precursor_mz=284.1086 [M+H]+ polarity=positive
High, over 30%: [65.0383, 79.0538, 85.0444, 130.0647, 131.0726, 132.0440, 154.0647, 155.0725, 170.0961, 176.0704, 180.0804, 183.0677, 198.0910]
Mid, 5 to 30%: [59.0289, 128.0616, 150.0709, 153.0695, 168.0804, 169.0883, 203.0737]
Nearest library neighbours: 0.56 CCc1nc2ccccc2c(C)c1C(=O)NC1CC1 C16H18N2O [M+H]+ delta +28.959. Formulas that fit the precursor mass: C11H22ClNO3S (+1.5 ppm), C12H17F4NS (-1.6 ppm), C17H14FNO2 (+1.6 ppm), C10H22NO4PS (+2.1 ppm), C14H15F2NO3 (-2.4 ppm); 16 CHNOPSFCl formulas within 5 ppm. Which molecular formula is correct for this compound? C14H15F2NO3. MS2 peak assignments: 198.0910 C13H12NO+; 155.0725 C11H9N+; 154.0647 C11H8N+; 132.0440 C8H6NO+; 130.0647 C9H8N+; 85.0444 C5H6F+; 79.0538 C6H7+; 65.0383 C5H5+. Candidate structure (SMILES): CC(F)(F)C1(C(=O)Nc2cccc(CC(=O)O)c2)CC1. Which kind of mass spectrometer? Orbitrap ID-X. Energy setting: NCE 60%.
